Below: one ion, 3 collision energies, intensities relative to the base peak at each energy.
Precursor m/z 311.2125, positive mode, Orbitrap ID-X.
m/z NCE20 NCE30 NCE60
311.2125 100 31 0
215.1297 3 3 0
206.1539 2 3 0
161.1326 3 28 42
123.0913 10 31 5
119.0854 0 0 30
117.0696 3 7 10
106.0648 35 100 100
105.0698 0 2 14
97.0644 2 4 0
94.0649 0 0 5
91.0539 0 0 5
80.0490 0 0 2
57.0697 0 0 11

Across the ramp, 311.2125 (C20H27N2O+) is the base peak at the low end and 106.0648 (C7H8N+) at the high end.
Determine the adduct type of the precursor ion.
[M+H]+
Which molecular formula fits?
C20H26N2O
Name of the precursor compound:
2-[4-(2-methylpropyl)phenyl]-N-[2-(pyridin-2-yl)ethyl]propanamide
2D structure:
CC(C)Cc1ccc(C(C)C(=O)NCCc2ccccn2)cc1
